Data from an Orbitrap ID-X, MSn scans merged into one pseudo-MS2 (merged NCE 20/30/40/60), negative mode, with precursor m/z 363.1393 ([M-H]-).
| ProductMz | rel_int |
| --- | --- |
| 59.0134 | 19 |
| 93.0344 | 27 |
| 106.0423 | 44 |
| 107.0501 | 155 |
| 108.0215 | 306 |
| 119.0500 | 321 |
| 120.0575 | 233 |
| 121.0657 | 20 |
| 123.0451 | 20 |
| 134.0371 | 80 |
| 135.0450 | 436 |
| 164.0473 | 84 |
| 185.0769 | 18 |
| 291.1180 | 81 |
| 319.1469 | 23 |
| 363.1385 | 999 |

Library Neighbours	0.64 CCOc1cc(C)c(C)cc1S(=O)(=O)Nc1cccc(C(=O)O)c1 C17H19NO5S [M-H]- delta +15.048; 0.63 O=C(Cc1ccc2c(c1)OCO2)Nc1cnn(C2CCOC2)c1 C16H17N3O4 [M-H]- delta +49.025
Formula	C23H21FO3
Fragments	164.0473 C9H8O3-; 135.0450 C8H7O2-; 120.0575 C8H8O-; 119.0500 C8H7O-; 107.0501 C7H7O-
Groups	carboxylic acid; benzene ring; aryl fluoride
Smiles	Cc1ccc(-c2ccc(F)cc2COc2ccc(CCC(=O)O)cc2)cc1
